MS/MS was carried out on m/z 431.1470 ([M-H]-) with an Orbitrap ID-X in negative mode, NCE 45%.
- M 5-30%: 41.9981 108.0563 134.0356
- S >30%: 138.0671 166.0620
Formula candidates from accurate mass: C22H20N6O4 (-0.8 ppm), C15H17F5N10 (-3.5 ppm), C21H23F2N4O2P (+3.7 ppm), C16H30FO10P (-4.1 ppm); 108 CHNOPSFCl formulas within 5 ppm. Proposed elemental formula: C22H20N6O4. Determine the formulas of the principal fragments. 166.0620 C7H8N3O2-, 138.0671 C6H8N3O-, 108.0563 C5H6N3-. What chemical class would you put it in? Ethers. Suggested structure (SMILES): Cc1cnc(NC(=O)c2cc(Oc3cnc(C(=O)N(C)C)nc3)c3cc(C)oc3c2)cn1.
